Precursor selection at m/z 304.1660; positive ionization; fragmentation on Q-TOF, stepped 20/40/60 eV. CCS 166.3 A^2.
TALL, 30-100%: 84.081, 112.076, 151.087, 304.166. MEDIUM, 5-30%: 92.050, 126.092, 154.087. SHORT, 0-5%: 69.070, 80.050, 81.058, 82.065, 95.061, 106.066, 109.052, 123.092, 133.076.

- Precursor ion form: [M+H]+
- Major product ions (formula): 154.087 C8H12NO2+, 151.087 C8H11N2O+, 126.092 C7H12NO+, 112.076 C6H10NO+, 84.081 C5H10N+
- Suggest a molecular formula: C16H21N3O3
- Double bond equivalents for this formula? 8
- SMILES: CC(=O)N1CCCC(C(=O)N2CCOc3nc(C)ccc32)C1
